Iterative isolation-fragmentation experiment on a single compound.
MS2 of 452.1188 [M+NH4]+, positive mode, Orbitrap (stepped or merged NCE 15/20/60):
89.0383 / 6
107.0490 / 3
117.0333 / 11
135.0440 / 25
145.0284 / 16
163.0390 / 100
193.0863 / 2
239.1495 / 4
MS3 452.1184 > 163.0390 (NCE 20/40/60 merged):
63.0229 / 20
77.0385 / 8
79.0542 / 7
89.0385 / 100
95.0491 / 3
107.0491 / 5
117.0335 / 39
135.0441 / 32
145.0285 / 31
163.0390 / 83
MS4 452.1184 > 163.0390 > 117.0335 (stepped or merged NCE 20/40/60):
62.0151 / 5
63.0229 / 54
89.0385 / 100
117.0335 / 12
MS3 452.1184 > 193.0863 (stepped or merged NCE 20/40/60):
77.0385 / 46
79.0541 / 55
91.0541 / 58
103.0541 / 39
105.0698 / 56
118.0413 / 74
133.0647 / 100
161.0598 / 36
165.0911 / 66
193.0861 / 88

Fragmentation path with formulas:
C20H22NO11+ -(C11H15NO8)-> C9H7O3+ -(CH2O2)-> C8H5O+
formula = C20H18O11
name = Fukinolic acid
smiles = O=C(C=Cc1ccc(O)c(O)c1)OC(C(=O)O)C(O)(Cc1ccc(O)c(O)c1)C(=O)O
